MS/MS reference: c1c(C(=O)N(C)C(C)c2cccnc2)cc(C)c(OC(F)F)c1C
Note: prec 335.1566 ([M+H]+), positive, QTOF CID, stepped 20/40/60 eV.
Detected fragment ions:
weak: 80.050	315.151 [C18H20FN2O2+]	162.092	183.118	239.155	317.147 [C18H19F2N2O+]
medium: 199.057 [C10H9F2O2+]	267.150 [C17H19N2O+]	149.060 [C9H9O2+]	212.089 [C11H12F2NO+]	106.066 [C7H8N+]	108.081	240.141 [C13H19FNO2+]	210.094 [C11H13FNO2+]	123.061
strong: 335.157 [C18H21F2N2O2+]
